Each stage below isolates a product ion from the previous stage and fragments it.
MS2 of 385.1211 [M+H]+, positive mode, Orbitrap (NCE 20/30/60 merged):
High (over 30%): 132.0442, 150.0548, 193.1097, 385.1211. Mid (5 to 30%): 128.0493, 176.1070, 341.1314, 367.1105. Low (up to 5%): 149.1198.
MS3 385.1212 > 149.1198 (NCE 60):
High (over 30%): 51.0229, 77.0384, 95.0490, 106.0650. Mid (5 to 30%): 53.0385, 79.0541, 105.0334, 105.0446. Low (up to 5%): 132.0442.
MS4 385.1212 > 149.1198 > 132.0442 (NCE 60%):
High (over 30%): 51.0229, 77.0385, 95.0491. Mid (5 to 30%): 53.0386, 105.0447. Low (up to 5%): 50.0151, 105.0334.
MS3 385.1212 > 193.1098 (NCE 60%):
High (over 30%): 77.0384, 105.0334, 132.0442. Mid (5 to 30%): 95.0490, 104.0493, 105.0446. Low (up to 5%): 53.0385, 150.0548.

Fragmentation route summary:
C20H21N2O4S+ -(C10H6NO4S)-> C10H15N+
C20H21N2O4S+ -(C9H6NO2S)-> C11H15NO2+
FORMULA	C20H20N2O4S
SMILES	CCCCN(c1ccccc1C(=O)O)S(=O)(=O)c1cccc2cccnc12
